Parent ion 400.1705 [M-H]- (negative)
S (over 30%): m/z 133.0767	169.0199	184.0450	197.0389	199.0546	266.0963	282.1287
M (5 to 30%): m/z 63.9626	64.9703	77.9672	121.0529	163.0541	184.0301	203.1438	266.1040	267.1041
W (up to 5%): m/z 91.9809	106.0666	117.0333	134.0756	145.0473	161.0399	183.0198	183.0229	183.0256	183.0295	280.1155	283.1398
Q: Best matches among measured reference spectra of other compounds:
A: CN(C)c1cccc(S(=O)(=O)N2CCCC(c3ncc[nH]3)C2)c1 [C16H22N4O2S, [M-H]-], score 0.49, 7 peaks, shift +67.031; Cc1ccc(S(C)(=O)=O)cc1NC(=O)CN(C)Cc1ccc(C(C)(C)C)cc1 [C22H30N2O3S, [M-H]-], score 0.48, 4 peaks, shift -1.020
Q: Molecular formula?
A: C21H27N3O3S
Q: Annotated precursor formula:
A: C21H26N3O3S-
Q: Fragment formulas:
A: 266.0963 C12H16N3O2S-; 199.0546 C8H11N2O2S-; 197.0389 C8H9N2O2S-; 184.0450 C8H10NO2S-; 169.0199 C7H7NO2S-
Q: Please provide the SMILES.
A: CN(C)c1ccc(S(=O)(=O)NCC2CCN(C(=O)Cc3ccccc3)C2)cc1
Q: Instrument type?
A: Bruker timsTOF Pro 2
Q: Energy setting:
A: 60 eV
Q: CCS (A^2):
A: 204.1
